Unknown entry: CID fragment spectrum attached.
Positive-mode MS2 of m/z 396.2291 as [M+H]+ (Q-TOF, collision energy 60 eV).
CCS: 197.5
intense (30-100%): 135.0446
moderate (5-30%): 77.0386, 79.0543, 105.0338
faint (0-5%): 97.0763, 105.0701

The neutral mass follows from [M+H]+ as 396.2291 - 1.0073 = 395.2218 Da.
A 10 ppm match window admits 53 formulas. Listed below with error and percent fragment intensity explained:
C20H30FN3O4 -0.5 ppm, 100%
C16H29N9OS +0.6 ppm, 100%
C23H29N3O3 +2.4 ppm, 100%
Rather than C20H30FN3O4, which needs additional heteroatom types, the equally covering C23H29N3O3 is selected (+2.4 ppm, RDBE 11).
Interpretation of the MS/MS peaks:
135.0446 C8H7O2+, loss of C15H23N3O; methylenedioxybenzyl or methoxybenzoyl
105.0701 C8H9+, loss of C15H21N3O3
105.0338 C7H5O+, loss of C16H25N3O2
97.0763 C5H9N2+, loss of C18H21NO3
79.0543 C6H7+, loss of C17H23N3O3
77.0386 C6H5+, loss of C17H25N3O3; phenyl
Substructures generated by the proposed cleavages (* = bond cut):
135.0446 *Cc1ccc2c(c1)OCO2
105.0701 *C(C)c1ccccc1
79.0543 *c1ccccc1
77.0386 *c1ccccc1
The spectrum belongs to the C23H29N3O3 compound CC(c1ccccc1)N(C)C(=O)CN1CCN(Cc2ccc3c(c2)OCO3)CC1.
